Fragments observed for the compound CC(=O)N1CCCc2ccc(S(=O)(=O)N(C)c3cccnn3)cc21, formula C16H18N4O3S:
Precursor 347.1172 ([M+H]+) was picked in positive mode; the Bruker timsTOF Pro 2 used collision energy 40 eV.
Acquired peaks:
{"mz": [105.0704,108.0561,109.0633,117.0576,132.0812,133.0652,146.0604,174.0917,186.1032,213.1145,241.1449,283.1555], "intensity": [76,64,50,39,268,59,592,999,35,36,300,122], "ann": ["C8H9+","C5H6N3+","","C8H7N+","C9H10N+","","C9H8NO+","C11H12NO+","","","",""]}
Ion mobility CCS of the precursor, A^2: 173.6
